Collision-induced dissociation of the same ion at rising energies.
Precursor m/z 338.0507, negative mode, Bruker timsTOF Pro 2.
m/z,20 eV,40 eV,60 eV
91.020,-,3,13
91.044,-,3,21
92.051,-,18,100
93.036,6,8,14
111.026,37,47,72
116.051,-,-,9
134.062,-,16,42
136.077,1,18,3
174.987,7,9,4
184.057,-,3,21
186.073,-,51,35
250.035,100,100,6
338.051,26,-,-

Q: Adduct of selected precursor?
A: [M-H]-
Q: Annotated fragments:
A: 250.035 C12H9FNO2S-; 136.077 C8H10NO-; 111.026 C6H4FO-
Q: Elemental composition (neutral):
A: C15H14FNO5S
Q: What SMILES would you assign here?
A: O=C(O)c1cc(F)cc(S(=O)(=O)N(CCO)c2ccccc2)c1
